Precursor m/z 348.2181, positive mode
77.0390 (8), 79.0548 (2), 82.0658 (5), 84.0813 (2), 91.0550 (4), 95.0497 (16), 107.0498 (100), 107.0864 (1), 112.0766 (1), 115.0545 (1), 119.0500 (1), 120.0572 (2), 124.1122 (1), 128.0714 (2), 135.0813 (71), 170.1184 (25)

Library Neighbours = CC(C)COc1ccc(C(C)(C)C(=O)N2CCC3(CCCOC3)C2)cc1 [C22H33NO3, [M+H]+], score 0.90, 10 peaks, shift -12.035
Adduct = [M+H]+
Candidate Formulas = C13H29N7O2S (+1.4 ppm), C20H29NO4 (+3.4 ppm), C10H28ClF2N9 (-4.6 ppm), C15H27F2N5O2 (-7.1 ppm); 21 CHNOPSFCl formulas within 10 ppm
Formula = C20H29NO4
Diagnostic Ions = 84.0813 = tetrahydropyridinium (piperidine type), 77.0390 = phenyl
Smiles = CC(C)(C(=O)N1CCC(C(=O)O)CC1)c1ccc(OCC(C)C)cc1
Instrument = Bruker timsTOF Pro 2
Collision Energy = 60 eV
Ccs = 190.9
